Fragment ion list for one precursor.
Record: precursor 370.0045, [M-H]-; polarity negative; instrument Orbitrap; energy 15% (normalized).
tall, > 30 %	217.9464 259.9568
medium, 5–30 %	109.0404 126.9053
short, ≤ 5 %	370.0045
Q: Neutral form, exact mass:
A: 371.0131
Q: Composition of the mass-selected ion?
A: C13H13IN3O2-
Q: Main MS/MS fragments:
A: 259.9568 C8H7INO-, 217.9464 C6H5IN-, 109.0404 C5H5N2O-
Q: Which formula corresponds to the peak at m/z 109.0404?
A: C5H5N2O-
Q: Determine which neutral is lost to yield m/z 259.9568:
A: C5H6N2O
Q: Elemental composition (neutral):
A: C13H14IN3O2
Q: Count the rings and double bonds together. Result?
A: 8
Q: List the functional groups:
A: amide; lactam; benzene ring
Q: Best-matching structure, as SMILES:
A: C1C(C)=NNC(=O)C1CC(=O)Nc1ccc(I)cc1
